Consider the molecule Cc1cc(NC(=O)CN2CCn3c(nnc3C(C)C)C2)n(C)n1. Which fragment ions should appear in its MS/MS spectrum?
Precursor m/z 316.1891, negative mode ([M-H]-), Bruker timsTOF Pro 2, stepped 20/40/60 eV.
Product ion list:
major (> 30 %)	193.110, 316.191
moderate (5–30 %)	95.050, 110.073, 205.110
minor (≤ 5 %)	108.057, 123.080
Ion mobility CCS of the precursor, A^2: 185.6
